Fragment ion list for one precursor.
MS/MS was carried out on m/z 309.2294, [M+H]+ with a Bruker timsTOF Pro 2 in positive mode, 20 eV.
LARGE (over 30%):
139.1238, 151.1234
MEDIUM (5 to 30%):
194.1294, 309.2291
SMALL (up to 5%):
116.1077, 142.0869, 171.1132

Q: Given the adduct [M+H]+, what is the neutral mass? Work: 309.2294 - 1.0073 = 308.2221 Da.
At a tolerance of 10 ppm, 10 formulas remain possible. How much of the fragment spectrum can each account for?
C9H28N10S +0.7 ppm, 68%
C16H28N4O2 +2.9 ppm, 100%
C9H25FN10O +7.9 ppm, 72%
C11H26F2N8 -8.8 ppm, 66%
Highest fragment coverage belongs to C16H28N4O2, which deviates by +2.9 ppm and has RDBE 5.
Fragment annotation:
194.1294 C10H16N3O+, loss of C6H13NO
151.1234 C9H15N2+, loss of C7H14N2O2
139.1238 C8H15N2+, loss of C8H14N2O2
For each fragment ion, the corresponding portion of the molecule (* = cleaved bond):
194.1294 *C(=O)NCc1c(CC)nn(C)c1CC
151.1234 *Cc1c(CC)nn(C)c1CC
139.1238 *c1c(CC)nn(C)c1CC
Output: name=3-[(3,5-diethyl-1-methyl-1H-pyrazol-4-yl)methyl]-1-[(2-methyloxolan-2-yl)methyl]urea; formula=C16H28N4O2; smiles=CCc1nn(C)c(CC)c1CNC(=O)NCC1(C)CCCO1
